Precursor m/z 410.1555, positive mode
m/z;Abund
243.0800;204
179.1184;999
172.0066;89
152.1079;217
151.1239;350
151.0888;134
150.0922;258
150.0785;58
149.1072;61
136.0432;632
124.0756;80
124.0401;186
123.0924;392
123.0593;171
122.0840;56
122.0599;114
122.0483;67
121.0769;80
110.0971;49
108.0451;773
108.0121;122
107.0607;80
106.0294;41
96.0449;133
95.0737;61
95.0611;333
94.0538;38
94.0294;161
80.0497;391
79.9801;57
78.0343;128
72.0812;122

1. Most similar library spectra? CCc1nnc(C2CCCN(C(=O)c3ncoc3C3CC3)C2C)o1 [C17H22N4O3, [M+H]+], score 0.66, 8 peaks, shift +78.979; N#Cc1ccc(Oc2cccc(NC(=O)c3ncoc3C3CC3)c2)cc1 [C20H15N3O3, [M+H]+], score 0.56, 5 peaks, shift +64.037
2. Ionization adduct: [M+H]+
3. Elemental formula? C19H24FN3O4S
4. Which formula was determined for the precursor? C19H25FN3O4S+
5. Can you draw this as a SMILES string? CCN(CC)S(=O)(=O)c1ccc(=O)n(CC(=O)NCCc2ccc(F)cc2)c1
6. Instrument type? Bruker timsTOF Pro 2
7. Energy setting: 60 eV
8. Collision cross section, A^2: 189.2
